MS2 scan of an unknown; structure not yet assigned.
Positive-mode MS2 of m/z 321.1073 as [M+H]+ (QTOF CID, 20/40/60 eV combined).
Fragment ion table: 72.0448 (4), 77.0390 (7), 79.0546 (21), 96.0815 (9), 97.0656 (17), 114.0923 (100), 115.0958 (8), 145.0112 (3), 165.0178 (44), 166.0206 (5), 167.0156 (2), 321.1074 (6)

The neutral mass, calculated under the [M+H]+ assumption, is 321.1073 - 1.0073 = 320.1000 Da.
Formula: C16H17FN2O2S, +1.7 ppm, RDBE 9 (one of 67 candidates at 10 ppm).
Which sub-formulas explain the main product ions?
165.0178 C9H6FS+, loss of C7H12N2O2
114.0923 C6H12NO+, loss of C10H6FNOS
97.0656 C6H9O+, loss of C10H9FN2OS
96.0815 C6H10N+, loss of C10H8FNO2S
79.0546 C6H7+, loss of C10H11FN2O2S
77.0390 C6H5+, loss of C10H13FN2O2S; phenyl
72.0448 C3H6NO+, loss of C13H12FNOS
Possible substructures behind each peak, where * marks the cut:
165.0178 *Cc1cc2cc(F)ccc2s1
114.0923 *NC1CC2CCC1O2
97.0656 *C1CC2CCC1O2
Annotation: O=C(NCc1cc2cc(F)ccc2s1)NC1CC2CCC1O2, C16H17FN2O2S
